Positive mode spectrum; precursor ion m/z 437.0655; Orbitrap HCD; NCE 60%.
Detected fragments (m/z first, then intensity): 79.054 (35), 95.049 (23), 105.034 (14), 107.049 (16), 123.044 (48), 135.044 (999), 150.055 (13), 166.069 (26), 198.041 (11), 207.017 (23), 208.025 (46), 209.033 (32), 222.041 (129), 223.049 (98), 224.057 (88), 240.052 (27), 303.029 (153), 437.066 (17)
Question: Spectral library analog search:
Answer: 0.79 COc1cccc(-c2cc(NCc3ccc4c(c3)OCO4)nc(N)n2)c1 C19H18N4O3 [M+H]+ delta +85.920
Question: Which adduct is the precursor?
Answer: [M+H]+
Question: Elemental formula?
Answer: C19H20N2O4S3
Question: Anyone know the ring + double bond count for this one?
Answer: 11
Question: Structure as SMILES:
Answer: CC(C)(C)c1csc(-c2csc(S(=O)(=O)NCc3ccc4c(c3)OCO4)c2)n1
Question: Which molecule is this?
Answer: N-[(2H-1,3-BENZODIOXOL-5-YL)METHYL]-4-(4-TERT-BUTYL-1,3-THIAZOL-2-YL)THIOPHENE-2-SULFONAMIDE
